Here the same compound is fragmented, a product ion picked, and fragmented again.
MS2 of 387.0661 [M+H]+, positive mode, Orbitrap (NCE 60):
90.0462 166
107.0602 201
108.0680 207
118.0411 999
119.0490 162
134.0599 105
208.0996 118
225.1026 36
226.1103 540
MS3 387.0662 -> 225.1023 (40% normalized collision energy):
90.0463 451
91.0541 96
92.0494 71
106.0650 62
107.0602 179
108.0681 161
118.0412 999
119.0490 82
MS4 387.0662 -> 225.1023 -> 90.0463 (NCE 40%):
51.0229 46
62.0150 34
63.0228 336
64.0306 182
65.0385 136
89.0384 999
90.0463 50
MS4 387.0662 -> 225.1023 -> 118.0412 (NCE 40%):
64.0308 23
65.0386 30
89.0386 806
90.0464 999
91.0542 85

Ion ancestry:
C20H17Cl2N2O2+ -(C6H4Cl2O)-> C14H13N2O+ -(C7H7N2O)-> C7H6+
C20H17Cl2N2O2+ -(C6H4Cl2O)-> C14H13N2O+ -(C6H7N2)-> C8H6O+
FORMULA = C20H16Cl2N2O2
SMILES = O=C(NCc1ccccn1)c1ccc(COc2cc(Cl)ccc2Cl)cc1
